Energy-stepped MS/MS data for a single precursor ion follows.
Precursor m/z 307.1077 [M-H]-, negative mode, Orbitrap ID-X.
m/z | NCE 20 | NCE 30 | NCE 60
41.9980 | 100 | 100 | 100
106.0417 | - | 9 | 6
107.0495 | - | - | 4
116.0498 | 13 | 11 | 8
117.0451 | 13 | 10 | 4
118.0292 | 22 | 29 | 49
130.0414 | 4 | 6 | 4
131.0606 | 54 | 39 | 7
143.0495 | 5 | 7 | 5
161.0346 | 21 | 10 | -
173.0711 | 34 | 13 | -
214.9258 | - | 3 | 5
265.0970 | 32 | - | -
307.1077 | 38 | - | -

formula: C18H16N2O3
smiles: C#CCOc1ccccc1C=NNC(=O)C(O)c1ccccc1
